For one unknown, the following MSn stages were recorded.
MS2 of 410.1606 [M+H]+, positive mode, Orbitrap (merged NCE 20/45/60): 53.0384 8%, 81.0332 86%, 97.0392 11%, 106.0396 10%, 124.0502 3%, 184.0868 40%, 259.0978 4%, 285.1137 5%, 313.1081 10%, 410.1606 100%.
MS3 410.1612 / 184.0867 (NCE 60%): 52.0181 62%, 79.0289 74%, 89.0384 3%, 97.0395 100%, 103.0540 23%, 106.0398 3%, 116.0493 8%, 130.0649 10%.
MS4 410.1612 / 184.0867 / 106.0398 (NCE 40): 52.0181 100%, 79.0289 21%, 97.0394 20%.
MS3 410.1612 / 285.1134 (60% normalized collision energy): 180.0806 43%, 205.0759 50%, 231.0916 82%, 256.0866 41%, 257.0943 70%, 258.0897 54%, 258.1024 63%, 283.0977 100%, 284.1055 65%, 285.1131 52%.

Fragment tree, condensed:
C24H20N5O2+, minus C6H7NO2 gives C18H13N4+
FORMULA	C24H19N5O2
SMILES	O=C(NCc1ccco1)c1cccc(Nc2c(-c3ccccc3)nc3cnccn23)c1
NAME	N-[(FURAN-2-YL)METHYL]-3-({2-PHENYLIMIDAZO[1,2-A]PYRAZIN-3-YL}AMINO)BENZAMIDE
